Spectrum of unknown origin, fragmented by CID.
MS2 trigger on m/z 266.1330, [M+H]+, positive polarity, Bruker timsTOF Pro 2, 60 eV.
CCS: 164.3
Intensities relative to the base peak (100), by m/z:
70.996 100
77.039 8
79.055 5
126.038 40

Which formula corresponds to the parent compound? C13H19N3OS. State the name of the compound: 1-[(2-ethyl-1,3-thiazol-4-yl)methyl]-3-(4-methylpent-1-yn-3-yl)urea. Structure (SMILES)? C#CC(NC(=O)NCc1csc(CC)n1)C(C)C.
